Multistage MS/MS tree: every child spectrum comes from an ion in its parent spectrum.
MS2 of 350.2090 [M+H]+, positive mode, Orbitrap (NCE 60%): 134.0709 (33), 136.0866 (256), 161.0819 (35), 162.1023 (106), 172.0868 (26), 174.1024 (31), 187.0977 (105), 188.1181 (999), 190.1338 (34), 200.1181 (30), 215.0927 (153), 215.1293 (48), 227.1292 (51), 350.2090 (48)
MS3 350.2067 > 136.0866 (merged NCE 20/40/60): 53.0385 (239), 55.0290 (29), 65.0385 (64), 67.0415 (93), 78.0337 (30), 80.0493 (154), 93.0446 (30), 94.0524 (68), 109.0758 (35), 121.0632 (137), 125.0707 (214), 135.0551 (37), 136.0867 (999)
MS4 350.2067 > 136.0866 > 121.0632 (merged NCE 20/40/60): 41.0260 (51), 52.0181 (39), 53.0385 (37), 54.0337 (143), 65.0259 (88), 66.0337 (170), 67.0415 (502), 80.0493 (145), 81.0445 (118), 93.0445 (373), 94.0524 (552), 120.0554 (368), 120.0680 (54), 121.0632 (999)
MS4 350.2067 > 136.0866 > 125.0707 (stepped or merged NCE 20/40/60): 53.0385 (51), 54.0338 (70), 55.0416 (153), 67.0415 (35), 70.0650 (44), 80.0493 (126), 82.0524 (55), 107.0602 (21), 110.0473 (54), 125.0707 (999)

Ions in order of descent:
C19H24N7+ -(C12H14N4)-> C7H10N3+ -(CH3)-> C6H7N3+
1. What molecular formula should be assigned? C19H23N7
2. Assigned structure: CCc1cnc(N2CCC(c3nnc4ccc(C5CC5)nn34)CC2)nc1
